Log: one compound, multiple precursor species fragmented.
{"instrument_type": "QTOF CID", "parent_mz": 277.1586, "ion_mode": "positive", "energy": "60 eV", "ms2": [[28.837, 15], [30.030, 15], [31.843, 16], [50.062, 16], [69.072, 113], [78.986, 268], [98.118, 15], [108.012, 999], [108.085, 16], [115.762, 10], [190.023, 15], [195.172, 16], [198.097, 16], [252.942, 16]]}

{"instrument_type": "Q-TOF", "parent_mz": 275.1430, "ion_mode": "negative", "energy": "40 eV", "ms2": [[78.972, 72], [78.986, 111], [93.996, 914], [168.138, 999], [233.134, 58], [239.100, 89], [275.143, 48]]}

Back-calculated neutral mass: 276.1513 from 277.1586 as [M+H]+, 276.1503 from 275.1430 as [M-H]-.
Composition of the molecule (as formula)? C12H24N2O3S
Top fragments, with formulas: from the [M-H]- precursor, 233.134 C10H21N2O2S-; 93.996 CH4NO2S-; 78.986 CH3O2S-; 78.972 HNO2S-
Name: N-cyclooctyl-3-methanesulfonamidopropanamide
Inferred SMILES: CS(=O)(=O)NCCC(=O)NC1CCCCCCC1
